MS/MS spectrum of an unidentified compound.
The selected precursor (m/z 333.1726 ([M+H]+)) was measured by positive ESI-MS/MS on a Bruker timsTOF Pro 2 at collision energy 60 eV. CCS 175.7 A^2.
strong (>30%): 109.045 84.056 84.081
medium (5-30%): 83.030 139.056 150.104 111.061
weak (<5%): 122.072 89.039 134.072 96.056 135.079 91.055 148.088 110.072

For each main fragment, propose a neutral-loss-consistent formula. 109.045 C7H6F+, 84.081 C5H10N+, 84.056 C3H6N3+. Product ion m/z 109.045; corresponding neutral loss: C10H16N4O2. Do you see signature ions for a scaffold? 109.045 = fluorobenzyl, 84.081 = tetrahydropyridinium (piperidine type). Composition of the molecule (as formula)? C17H21FN4O2. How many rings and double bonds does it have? 9. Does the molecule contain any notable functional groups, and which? amide; methoxy; benzene ring; piperidine; aryl fluoride. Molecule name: 2-(5-fluoro-2-methoxyphenyl)-1-[2-(5-methyl-1H-1,2,4-triazol-3-yl)piperidin-1-yl]ethan-1-one. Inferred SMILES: COc1ccc(F)cc1CC(=O)N1CCCCC1c1n[nH]c(C)n1.
